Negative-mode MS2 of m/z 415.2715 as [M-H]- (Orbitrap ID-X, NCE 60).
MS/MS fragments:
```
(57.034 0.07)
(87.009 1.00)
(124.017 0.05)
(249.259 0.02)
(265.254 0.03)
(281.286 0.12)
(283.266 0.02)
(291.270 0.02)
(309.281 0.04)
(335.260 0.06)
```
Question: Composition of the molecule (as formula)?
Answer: C22H40O7
Question: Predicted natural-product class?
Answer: Fatty acids / Fatty Acids and Conjugates
Question: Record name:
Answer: Agaric acid
Question: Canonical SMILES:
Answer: CCCCCCCCCCCCCCCCC(C(=O)O)C(O)(CC(=O)O)C(=O)O
Question: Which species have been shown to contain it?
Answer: Ischnoderma benzoinum
